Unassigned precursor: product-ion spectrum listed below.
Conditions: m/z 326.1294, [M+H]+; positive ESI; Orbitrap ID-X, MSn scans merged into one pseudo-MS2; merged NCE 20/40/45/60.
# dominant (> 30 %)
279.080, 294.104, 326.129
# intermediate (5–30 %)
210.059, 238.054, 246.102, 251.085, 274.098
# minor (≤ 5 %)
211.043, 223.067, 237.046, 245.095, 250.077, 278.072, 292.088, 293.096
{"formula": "C18H16FN3O2", "smiles": "c1(C)ccc2c(Nc3cc(F)ccc3C)c(C(=O)OC)cnc2n1"}
